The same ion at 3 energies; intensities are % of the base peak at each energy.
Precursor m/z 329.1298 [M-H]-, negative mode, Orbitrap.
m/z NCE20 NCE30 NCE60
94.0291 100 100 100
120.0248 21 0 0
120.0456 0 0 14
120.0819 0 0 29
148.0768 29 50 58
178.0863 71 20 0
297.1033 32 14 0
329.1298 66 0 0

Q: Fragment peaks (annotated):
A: 297.1033 C17H14FN2O2-; 178.0863 C10H12NO2-; 148.0768 C9H10NO-; 120.0819 C8H10N-; 120.0456 C7H6NO-; 94.0291 C5H4NO-
Q: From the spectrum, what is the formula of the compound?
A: C18H19FN2O3
Q: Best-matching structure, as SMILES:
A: COc1cc(=O)n2c(c1C(=O)NCc1ccc(F)cc1)CCCC2
